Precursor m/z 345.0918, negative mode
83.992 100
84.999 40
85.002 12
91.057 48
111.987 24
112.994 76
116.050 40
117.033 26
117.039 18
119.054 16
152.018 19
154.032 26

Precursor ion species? [M-H]-
Formulas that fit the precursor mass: C17H18N2O4S (+1.0 ppm), C13H22F3O3PS (+3.3 ppm), C20H17F3S (-3.6 ppm), C12H18F4N2O3S (+4.8 ppm), C12H16F2N6O2S (-9.5 ppm); 93 CHNOPSFCl formulas within 10 ppm
What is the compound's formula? C17H18N2O4S
Major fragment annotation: 116.050 C8H6N-; 112.994 C4H3NOS-; 91.057 C7H7-; 84.999 C3H3NS-; 83.992 C3H2NS-
Structure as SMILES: O=C(NC(Cc1ccccc1)C(=O)O)c1cnc(C2CCCO2)s1
Library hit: (2R)-2-{[2-(oxolan-2-yl)-1,3-thiazol-5-yl]formamido}-3-phenylpropanoic acid
Which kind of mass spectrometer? Bruker timsTOF Pro 2
Collision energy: 60 eV
CCS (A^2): 186.8
